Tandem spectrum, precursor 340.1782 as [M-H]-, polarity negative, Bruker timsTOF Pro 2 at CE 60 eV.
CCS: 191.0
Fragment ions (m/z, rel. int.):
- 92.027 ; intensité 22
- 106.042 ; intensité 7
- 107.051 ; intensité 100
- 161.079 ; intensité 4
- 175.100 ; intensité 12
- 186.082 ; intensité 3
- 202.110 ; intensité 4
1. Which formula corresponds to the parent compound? C18H23N5O2
2. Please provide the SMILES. Cc1cccc(OCC(O)CNc2cc(C(C)C)nc3ncnn23)c1
